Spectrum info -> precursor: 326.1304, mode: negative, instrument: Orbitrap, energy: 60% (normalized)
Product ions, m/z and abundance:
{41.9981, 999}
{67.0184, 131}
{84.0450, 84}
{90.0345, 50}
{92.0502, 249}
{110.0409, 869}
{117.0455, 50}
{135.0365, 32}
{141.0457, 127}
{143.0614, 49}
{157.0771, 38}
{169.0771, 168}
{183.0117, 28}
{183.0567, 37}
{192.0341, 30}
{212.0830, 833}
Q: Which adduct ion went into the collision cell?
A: [M-H]-
Q: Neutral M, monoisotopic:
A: 327.1383
Q: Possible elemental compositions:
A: C18H18FN3O2 (-1.9 ppm), C14H27Cl2NO3 (+2.7 ppm), C19H22NO2P (-3.5 ppm), C20H22ClNO (-4.0 ppm); 23 CHNOPSFCl formulas within 5 ppm
Q: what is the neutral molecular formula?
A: C18H18FN3O2
Q: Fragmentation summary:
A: 212.0830 C12H10N3O-; 110.0409 C6H5FN-; 41.9981 CNO-
Q: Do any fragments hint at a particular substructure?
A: 41.9981 = cyanate
Q: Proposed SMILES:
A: O=C(Nc1cccc(F)c1)NC1CCCN(c2ccccc2)C1=O
